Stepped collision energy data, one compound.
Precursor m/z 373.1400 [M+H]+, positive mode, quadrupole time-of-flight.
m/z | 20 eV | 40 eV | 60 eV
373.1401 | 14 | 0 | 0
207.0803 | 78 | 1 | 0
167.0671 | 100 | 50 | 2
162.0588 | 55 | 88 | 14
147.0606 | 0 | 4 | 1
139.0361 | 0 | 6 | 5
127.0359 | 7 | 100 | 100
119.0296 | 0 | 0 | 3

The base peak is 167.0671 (C10H9F2+) when the collision energy is low and 127.0359 (C7H5F2+) when it is high.
What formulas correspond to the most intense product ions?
167.0671 C10H9F2+; 162.0588 C6H12NO2S+; 127.0359 C7H5F2+
Which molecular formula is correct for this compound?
C17H22F2N2O3S
Please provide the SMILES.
C1CCC1(NC(=O)CN(C)C1CCS(=O)(=O)C1)c1c(F)cccc1F
